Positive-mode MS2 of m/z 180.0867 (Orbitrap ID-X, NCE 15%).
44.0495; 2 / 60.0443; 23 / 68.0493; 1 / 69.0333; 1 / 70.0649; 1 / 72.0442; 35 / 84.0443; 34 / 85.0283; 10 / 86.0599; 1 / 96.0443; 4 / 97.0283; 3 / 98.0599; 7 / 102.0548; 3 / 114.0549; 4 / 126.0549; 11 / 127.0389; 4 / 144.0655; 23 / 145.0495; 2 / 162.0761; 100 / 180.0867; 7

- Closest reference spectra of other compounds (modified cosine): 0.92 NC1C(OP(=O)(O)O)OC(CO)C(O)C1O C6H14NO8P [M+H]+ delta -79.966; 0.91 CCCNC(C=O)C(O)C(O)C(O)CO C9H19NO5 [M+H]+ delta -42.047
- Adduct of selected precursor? [M+H]+
- Possible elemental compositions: C6H13NO5 (+0.3 ppm), C7H17NS2 (-4.6 ppm)
- What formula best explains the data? C6H13NO5
- Identify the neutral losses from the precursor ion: H2O (water) to 162.0761, H4O2 (two waters) to 144.0655
- Likely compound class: Organooxygen compounds / Carbohydrates and carbohydrate conjugates
- Record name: (2R,3R,4S,5R)-2-amino-3,4,5,6-tetrahydroxyhexanal
- SMILES: NC(C=O)C(O)C(O)C(O)CO
- Which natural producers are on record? Escherichia coli
